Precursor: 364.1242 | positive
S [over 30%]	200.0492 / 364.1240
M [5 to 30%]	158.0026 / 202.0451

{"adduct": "[M+H]+", "neutral_mass": "363.1165", "candidate_formulas": "C16H18FN5O2S (+1.1 ppm), C13H25ClF2NO4P (-2.4 ppm), C16H13N9O2 (-6.3 ppm), C13H22N3O7P (-7.2 ppm), C20H20ClF2NO (-8.9 ppm); 96 CHNOPSFCl formulas within 10 ppm", "formula": "C16H18FN5O2S", "fragments": "158.0026 C4H4N3O2S+", "smiles": "CCCn1c(O)nnc1SCC(=O)N(CCC#N)c1ccccc1F", "instrument": "Bruker timsTOF Pro 2", "collision_energy": "20 eV", "ccs": "178.2"}
